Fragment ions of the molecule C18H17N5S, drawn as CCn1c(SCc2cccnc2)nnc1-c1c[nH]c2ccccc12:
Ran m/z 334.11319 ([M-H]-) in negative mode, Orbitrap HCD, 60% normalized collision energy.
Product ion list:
strong (>30%): 141.04511 242.06229
medium (5-30%): 57.97506 214.03062
